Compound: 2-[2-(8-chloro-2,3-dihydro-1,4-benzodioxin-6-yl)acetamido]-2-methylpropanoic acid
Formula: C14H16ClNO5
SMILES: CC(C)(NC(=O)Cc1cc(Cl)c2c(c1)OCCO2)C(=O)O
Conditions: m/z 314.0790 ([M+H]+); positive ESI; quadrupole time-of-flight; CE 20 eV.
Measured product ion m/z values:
> 30 %	104.071 [C4H10NO2+] / 183.021 [C9H8ClO2+]
5–30 %	268.074 [C13H15ClNO3+] / 314.079 [C14H17ClNO5+]
Collision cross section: 170.1
